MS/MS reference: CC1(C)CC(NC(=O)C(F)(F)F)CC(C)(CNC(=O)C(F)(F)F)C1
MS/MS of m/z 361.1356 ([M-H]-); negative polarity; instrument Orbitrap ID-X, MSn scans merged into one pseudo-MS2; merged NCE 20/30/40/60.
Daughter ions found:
41.998 7 CNO-
68.995 100 CF3-
291.131 13 C11H17F6N2-
361.134 9
